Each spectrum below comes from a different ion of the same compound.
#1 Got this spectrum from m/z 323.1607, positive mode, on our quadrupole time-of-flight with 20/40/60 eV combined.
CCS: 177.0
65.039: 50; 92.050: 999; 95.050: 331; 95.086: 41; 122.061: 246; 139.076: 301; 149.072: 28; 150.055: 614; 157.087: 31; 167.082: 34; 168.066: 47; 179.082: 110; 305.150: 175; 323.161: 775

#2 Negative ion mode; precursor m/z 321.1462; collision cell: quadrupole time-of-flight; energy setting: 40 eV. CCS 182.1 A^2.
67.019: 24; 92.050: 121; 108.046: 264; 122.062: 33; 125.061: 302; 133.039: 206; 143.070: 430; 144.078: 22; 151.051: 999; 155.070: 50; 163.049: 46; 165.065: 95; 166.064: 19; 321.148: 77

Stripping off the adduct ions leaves 322.1534 from 323.1607 as [M+H]+; 322.1535 from 321.1462 as [M-H]-.
formula	C16H22N2O5
fragments	from the [M-H]- precursor, 151.051 C7H7N2O2-; 143.070 C7H11O3-; 133.039 C7H5N2O-; 125.061 C7H9O2-; 108.046 C6H6NO-
smiles	COc1cc(C)cnc1C(=O)NCC(C(=O)O)C1CCOCC1
